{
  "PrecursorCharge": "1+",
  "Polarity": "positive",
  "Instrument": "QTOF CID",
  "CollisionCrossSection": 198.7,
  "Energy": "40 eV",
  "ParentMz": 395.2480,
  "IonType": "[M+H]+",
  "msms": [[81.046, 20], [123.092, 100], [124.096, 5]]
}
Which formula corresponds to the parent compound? C20H34N4O2S
Canonical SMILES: CCCn1cc(CN2CCCN(S(=O)(=O)CC34CCC(CC3)C4)CC2)cn1
